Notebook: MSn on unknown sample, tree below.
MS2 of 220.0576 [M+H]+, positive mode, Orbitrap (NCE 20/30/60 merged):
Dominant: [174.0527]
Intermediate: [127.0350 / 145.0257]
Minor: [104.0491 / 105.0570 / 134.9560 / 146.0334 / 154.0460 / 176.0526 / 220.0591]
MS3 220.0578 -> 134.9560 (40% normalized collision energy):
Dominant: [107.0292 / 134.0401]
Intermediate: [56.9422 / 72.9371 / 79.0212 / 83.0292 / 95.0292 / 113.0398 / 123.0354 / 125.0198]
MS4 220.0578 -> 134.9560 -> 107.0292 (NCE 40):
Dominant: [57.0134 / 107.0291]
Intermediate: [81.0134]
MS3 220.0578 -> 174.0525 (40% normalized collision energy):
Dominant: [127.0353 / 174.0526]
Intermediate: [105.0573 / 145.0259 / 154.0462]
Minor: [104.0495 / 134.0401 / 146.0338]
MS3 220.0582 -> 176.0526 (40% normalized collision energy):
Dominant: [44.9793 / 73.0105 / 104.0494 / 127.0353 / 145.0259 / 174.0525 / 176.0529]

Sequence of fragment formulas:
C9H9F3NO2+ -(CH2O2)-> C8H7F3N+
C9H9F3NO2+ -(C2HF)-> C7H8F2NO2+
FORMULA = C9H8F3NO2
SMILES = O=C(O)CNc1cccc(C(F)(F)F)c1
